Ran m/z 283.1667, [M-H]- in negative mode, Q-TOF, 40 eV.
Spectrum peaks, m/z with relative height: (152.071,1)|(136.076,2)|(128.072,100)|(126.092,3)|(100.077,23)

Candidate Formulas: C14H24N2O4 (+1.3 ppm), C17H23F3 (-4.3 ppm), C12H21FN6O (-7.4 ppm), C13H27F2O2P (+8.1 ppm), C14H25ClN4 (-9.8 ppm); 14 CHNOPSFCl formulas within 10 ppm
Formula: C14H24N2O4
Smiles: CC(C)(C)C(=O)NCCC(=O)N1CCCCC1C(=O)O
